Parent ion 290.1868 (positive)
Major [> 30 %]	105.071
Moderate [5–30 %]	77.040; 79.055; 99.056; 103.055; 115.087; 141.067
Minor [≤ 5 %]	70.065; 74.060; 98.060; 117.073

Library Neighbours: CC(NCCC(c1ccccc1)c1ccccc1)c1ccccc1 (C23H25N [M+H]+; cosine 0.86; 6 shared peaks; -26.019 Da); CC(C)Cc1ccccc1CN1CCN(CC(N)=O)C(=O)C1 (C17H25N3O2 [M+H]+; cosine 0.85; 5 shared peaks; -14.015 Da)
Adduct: [M+H]+
Formula: C16H23N3O2
Fragments: 141.067 C6H9N2O2+, 115.087 C5H11N2O+, 105.071 C8H9+, 103.055 C8H7+, 99.056 C4H7N2O+, 79.055 C6H7+, 77.040 C6H5+, 74.060 C3H8NO+
Groups: amide, urea, benzene ring
Smiles: CC(=O)NC1CN(C(=O)NCC(C)c2cccc(C)c2)C1
Instrument: Bruker timsTOF Pro 2
Collision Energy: 60 eV
Ccs: 168.3
